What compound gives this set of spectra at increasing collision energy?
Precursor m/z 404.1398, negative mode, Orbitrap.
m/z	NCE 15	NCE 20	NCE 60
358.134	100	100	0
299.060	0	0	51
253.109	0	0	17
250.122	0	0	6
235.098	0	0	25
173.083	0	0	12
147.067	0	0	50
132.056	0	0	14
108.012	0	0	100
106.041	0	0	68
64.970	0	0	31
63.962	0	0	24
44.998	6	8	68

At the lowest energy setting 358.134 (C17H20N5O2S-) is the base peak; at the highest, 108.012 (C2H6NO2S-) is.
In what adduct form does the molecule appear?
[M+HCOO]-
Which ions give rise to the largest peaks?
358.134 C17H20N5O2S-; 299.060 C14H11N4O2S-; 173.083 C9H9N4-; 147.067 C7H7N4-; 132.056 C7H6N3-; 108.012 C2H6NO2S-; 64.970 HO2S-; 63.962 O2S-
Chemical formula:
C17H21N5O2S
Enter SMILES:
Cc1cc2c(NC(C)c3cccc(S(=O)(=O)N(C)C)c3)nccn2n1
